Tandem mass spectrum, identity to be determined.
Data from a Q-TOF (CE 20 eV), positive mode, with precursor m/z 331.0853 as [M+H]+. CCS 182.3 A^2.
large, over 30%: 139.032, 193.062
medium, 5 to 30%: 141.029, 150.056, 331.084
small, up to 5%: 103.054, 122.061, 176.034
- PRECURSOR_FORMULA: C17H16ClN2O3+
- m/z 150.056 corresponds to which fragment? C8H8NO2+
- Which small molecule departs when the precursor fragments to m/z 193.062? C8H7Cl
- Formula: C17H15ClN2O3
- Groups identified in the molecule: amide; lactam; benzene ring; aryl chloride
- Proposed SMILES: CC(NC(=O)c1ccc2c(c1)NC(=O)CO2)c1cccc(Cl)c1
